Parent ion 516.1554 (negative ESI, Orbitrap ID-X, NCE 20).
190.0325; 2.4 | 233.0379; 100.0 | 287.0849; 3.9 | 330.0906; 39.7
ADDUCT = [M-H]-
FORMULA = C23H27N5O7S
RDBE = 13
SMILES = O=C1C(=O)N(CC)CCN1C(=O)NC(C(=O)NC1C(=O)N2C1SC(C)(C)C2C(=O)O)c1ccccc1
NAME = piperacillin
